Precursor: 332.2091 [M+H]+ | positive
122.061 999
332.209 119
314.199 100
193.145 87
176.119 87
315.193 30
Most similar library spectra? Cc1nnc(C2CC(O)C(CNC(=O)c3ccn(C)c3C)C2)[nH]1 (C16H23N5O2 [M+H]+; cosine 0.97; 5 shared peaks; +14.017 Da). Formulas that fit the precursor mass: C14H26FN5O3 (-0.4 ppm), C9H27ClFN9O (+2.1 ppm), C17H25N5O2 (+3.0 ppm), C11H27F2N5O4 (-3.9 ppm), C12H26ClN9 (+5.6 ppm); 16 CHNOPSFCl formulas within 10 ppm. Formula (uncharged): C17H25N5O2. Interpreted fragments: 314.199 C17H24N5O+; 193.145 C10H17N4+; 176.119 C10H14N3+; 122.061 C7H8NO+. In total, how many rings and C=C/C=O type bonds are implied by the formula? 8. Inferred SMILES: CCc1nnc(C2CC(O)C(CNC(=O)c3ccn(C)c3C)C2)[nH]1. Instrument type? Bruker timsTOF Pro 2. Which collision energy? 20 eV. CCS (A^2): 182.7.
